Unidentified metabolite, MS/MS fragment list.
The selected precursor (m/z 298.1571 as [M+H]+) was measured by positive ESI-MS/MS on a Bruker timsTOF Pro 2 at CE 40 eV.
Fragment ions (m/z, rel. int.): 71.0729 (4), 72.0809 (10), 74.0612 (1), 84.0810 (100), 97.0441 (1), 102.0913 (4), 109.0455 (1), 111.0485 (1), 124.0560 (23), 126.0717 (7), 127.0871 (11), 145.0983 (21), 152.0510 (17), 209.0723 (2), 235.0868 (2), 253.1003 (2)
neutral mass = 297.1489
fragments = 152.0510 C8H7FNO+, 145.0983 C6H13N2O2+, 127.0871 C6H11N2O+, 124.0560 C7H7FN+, 84.0810 C5H10N+
formula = C14H20FN3O3
rdbe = 6
groups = amide; alcohol; tertiary amine; benzene ring; aryl fluoride
smiles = Cc1ccc(NC(=O)C(=O)NCC(O)CN(C)C)cc1F
